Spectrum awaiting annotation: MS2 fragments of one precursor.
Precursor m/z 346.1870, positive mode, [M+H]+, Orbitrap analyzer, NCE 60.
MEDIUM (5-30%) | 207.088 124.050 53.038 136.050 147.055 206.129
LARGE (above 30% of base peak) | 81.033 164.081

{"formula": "C17H23N5O3", "smiles": "C1C(NC(=O)NCc2ccco2)CCN1c1nccnc1OCCC", "name": "1-[(FURAN-2-YL)METHYL]-3-[1-(3-PROPOXYPYRAZIN-2-YL)PYRROLIDIN-3-YL]UREA"}
